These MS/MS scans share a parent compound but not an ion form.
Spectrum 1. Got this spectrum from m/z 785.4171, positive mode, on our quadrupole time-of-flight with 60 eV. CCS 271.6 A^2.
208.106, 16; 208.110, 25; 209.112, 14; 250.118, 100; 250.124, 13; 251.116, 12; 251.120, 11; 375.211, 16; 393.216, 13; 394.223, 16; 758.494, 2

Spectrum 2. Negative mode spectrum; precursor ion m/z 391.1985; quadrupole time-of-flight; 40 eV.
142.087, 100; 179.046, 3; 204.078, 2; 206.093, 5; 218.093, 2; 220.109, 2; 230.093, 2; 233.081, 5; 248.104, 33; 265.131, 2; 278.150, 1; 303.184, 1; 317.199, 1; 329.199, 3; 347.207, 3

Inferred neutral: 392.2049 from 785.4171 as [2M+H]+, 392.2058 from 391.1985 as [M-H]-
Molecular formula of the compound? C19H28N4O5. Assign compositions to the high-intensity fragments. from the [2M+H]+ precursor, 251.116 C11H15N4O3+; 250.118 C12H16N3O3+. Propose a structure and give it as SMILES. Cc1nc(N2CCOCC2)[nH]c(=O)c1CCC(=O)NC1(C(=O)O)CCCCC1. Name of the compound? 1-{3-[4-methyl-2-(morpholin-4-yl)-6-oxo-1,6-dihydropyrimidin-5-yl]propanamido}cyclohexane-1-carboxylic acid.
